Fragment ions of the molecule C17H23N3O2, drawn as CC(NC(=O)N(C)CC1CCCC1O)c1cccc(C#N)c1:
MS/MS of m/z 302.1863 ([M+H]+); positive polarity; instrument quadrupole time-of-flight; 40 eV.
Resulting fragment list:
70.0651 : 0.04 <C4H8N+>
77.0384 : 0.03 <C6H5+>
79.0541 : 0.11 <C6H7+>
81.0698 : 0.51 <C6H9+>
103.0540 : 0.10 <C8H7+>
112.1122 : 1.00 <C7H14N+>
130.0655 : 0.36 <C9H8N+>
130.1229 : 0.17 <C7H16NO+>
